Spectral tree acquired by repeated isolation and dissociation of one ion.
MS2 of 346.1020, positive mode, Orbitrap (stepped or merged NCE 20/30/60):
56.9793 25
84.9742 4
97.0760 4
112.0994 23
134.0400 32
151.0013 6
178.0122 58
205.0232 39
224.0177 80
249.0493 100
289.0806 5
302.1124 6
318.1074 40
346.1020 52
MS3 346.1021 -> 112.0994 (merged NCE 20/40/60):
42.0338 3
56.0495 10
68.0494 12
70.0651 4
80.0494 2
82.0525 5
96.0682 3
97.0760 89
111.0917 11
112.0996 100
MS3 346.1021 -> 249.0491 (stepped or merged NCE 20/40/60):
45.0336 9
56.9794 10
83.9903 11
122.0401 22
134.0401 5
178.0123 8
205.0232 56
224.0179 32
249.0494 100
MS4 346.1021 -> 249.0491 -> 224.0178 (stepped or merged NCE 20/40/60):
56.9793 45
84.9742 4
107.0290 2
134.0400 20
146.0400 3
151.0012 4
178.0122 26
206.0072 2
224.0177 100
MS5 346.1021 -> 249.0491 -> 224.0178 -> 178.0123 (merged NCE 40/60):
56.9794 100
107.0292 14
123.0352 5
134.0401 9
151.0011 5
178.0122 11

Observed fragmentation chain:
C17H17FN3O2S+ -(C11H5FNO2S)-> C6H12N2+
C17H17FN3O2S+ -(C5H7NO)-> C12H10FN2OS+
{"adduct": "[M+H]+", "formula": "C17H16FN3O2S", "smiles": "O=C(c1csc(-c2ccc(F)cc2)n1)N1CCN(C2CC2)C(=O)C1"}
